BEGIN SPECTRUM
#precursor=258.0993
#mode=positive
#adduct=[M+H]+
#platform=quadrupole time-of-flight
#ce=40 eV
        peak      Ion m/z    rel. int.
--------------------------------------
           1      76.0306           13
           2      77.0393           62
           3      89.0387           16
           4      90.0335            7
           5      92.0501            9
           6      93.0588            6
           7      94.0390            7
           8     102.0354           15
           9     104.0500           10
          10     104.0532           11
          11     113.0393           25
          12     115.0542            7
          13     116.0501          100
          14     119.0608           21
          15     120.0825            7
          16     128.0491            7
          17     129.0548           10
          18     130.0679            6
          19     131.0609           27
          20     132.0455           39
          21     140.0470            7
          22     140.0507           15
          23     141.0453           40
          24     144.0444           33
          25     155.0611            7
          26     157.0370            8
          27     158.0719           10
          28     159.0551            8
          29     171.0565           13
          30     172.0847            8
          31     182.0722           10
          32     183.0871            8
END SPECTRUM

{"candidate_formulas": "C12H11N5O2 (+2.9 ppm), C11H16ClN3O2 (-4.2 ppm), C9H15ClF3N3 (+5.3 ppm); 18 CHNOPSFCl formulas within 10 ppm", "formula": "C12H11N5O2", "smiles": "O=c1c2cnn(-c3ccccc3)c2nnn1CCO"}
